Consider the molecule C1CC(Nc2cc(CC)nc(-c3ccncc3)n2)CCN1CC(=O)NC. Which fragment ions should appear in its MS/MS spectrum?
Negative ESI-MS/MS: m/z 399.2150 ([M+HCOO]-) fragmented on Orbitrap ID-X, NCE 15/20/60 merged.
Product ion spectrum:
	44.998 : 34%
	199.099 : 61% C11H11N4-
	353.209 : 100% C19H25N6O-
